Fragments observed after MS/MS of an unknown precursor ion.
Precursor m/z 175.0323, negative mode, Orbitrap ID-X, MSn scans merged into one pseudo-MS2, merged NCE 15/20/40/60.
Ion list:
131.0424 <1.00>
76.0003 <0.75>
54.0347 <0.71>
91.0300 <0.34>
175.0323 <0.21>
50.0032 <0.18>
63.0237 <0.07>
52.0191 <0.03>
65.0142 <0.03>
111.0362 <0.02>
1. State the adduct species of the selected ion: [M-H]-
2. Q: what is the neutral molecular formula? C6H6F2N2O2
3. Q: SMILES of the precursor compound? Cn1cc(C(=O)O)c(C(F)F)n1
4. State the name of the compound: 3-(DIFLUOROMETHYL)-1-METHYL-1H-PYRAZOLE-4-CARBOXYLIC ACID
